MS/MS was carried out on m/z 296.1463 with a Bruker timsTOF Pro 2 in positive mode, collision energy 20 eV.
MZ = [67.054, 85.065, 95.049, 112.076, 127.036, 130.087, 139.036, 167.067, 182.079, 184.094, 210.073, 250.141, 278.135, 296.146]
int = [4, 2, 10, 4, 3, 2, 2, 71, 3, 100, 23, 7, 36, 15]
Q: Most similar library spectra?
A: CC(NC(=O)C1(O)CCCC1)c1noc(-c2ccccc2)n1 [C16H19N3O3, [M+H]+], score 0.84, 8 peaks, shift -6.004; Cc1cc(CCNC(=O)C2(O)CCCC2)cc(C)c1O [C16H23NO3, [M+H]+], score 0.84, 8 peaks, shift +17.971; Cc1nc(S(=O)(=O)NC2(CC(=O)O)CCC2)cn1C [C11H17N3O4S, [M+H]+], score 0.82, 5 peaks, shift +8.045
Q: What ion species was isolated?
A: [M+H]+
Q: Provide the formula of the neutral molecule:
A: C16H19F2NO2
Q: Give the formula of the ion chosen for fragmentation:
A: C16H20F2NO2+
Q: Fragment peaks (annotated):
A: 278.135 C16H18F2NO+, 250.141 C15H18F2N+, 210.073 C11H10F2NO+, 184.094 C10H12F2N+, 167.067 C10H9F2+, 112.076 C6H10NO+, 95.049 C6H7O+, 67.054 C5H7+
Q: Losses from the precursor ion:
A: H2O (water) to 278.135
Q: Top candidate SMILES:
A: O=C(NCC1(c2ccc(F)cc2F)CC1)C1(O)CCCC1
